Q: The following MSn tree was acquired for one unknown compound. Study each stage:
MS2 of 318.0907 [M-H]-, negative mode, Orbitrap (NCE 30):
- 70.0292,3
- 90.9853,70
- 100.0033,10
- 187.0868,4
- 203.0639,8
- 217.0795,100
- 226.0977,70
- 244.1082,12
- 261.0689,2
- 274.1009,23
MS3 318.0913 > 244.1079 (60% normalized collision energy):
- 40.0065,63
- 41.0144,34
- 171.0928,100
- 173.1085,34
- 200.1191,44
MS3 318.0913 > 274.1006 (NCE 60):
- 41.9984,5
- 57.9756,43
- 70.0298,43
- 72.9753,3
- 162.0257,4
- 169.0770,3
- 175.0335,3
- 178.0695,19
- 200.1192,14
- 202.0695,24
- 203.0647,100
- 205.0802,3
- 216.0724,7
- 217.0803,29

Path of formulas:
C15H16N3O3S- -(CO2)-> C14H16N3OS-
1. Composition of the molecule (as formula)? C15H17N3O3S
2. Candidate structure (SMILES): N#Cc1cc2c(nc1SCC(=O)NCC(=O)O)CCCCC2
